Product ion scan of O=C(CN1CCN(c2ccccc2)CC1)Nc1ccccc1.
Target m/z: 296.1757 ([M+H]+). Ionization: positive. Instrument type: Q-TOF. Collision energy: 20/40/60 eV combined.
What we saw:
strong (>30%): 132.0813 [C9H10N+] 175.1239 [C11H15N2+] 296.1764 [C18H22N3O+]
medium (5-30%): 70.0653 [C4H8N+] 77.0387 [C6H5+] 104.0499 [C7H6N+] 160.1002 [C10H12N2+]
weak (<5%): 117.0575 [C8H7N+] 118.0652 [C8H8N+] 120.0812 [C8H10N+] 145.0769 [C9H9N2+] 159.0921 [C10H11N2+]
